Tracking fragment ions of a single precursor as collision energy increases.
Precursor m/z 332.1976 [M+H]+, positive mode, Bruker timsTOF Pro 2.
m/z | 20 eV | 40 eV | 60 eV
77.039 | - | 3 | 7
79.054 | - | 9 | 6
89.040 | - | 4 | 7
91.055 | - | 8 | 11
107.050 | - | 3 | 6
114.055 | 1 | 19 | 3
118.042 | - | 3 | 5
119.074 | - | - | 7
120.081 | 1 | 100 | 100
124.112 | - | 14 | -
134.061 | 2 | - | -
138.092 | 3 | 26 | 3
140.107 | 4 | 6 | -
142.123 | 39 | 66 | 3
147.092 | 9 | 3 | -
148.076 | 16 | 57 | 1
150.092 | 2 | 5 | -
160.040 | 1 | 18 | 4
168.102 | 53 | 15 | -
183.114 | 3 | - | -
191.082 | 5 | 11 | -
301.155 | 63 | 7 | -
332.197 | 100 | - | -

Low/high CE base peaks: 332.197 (C18H26N3O3+) / 120.081 (C8H10N+).
- Dominant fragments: 301.155 C17H21N2O3+, 191.082 C10H11N2O2+, 168.102 C9H14NO2+, 160.040 C9H6NO2+, 148.076 C9H10NO+, 142.123 C8H16NO+, 138.092 C8H12NO+, 124.112 C8H14N+
- Neutral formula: C18H25N3O3
- Assigned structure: CNC(=O)c1ccc(CNC(=O)N2CCC3(CCCOC3)C2)cc1
